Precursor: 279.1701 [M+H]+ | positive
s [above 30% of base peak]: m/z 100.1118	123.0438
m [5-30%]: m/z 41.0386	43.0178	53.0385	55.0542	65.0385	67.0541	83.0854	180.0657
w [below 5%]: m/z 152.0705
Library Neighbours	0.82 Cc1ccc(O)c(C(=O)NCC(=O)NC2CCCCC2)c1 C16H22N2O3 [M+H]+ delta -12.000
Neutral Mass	278.1630
Formula	C15H22N2O3
Precursor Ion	C15H23N2O3+
Smiles	C1CCCCC1NC(=O)CNC(=O)c1c(C)coc1C
Name	N-cyclohexyl-2-[(2,4-dimethylfuran-3-yl)formamido]acetamide
Instrument	Orbitrap ID-X, MSn scans merged into one pseudo-MS2
Collision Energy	NCE 20/30/40/60 merged
